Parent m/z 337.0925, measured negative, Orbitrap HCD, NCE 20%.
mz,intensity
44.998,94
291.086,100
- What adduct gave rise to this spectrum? [M+HCOO]-
- Neutral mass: 292.0947
- Possible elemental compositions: C15H16O6 (-1.3 ppm), C14H11F3N4 (+2.5 ppm), C6H18F2N6OS2 (-2.9 ppm), C6H15F3N6O2S (+4.7 ppm); 23 CHNOPSFCl formulas within 5 ppm
- Which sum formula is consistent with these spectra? C15H16O6
- Annotated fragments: 44.998 CHO2-
- What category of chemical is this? 2-benzopyrans
- Natural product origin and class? Shikimates and Phenylpropanoids; Coumarins
- Anyone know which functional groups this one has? lactone; phenol; alcohol; methoxy; benzene ring
- Proposed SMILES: C1(O)C=C2c3cc(OC)cc(O)c3C(=O)OC2(C)CC1O
- So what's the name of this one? Altenuene
- Occurs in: Alternaria alternata, Alternaria tenuis and 1 more
